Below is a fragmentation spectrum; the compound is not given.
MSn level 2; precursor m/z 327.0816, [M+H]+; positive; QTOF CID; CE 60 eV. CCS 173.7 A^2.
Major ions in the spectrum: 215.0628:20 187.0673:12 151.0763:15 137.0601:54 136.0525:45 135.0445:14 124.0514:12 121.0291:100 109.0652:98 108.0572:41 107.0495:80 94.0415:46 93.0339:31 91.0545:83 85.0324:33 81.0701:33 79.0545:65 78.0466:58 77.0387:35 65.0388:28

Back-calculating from [M+H]+, 327.0816 - 1.0073 yields a neutral mass of 326.0743 Da.
The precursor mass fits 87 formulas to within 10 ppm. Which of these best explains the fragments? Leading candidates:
C12H9F3N6O2 +1.3 ppm, 100%
C14H15FN2O4S +2.0 ppm, 100%
C15H11FN6S -2.1 ppm, 100%
C9H10F4N6O3 -2.2 ppm, 100%
While C14H15FN2O4S and C12H9F3N6O2 explain an equal share of the peaks, the assignment goes to C14H15FN2O4S (+2.0 ppm, RDBE 8).
Breaking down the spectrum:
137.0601 C8H9O2+, loss of C6H7FN2O2S
135.0445 C8H7O2+, loss of C6H9FN2O2S
109.0652 C7H9O+, loss of C7H7FN2O3S
108.0572 C7H8O+, loss of C7H8FN2O3S
107.0495 C7H7O+, loss of C7H9FN2O3S
91.0545 C7H7+, loss of C7H9FN2O4S
77.0387 C6H5+, loss of C8H11FN2O4S; phenyl
Final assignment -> N-(5-fluoropyridin-2-yl)-4,5-dimethoxy-2-methylbenzene-1-sulfonamide, C14H15FN2O4S, O=S(=O)(Nc1ccc(F)cn1)c1cc(OC)c(OC)cc1C
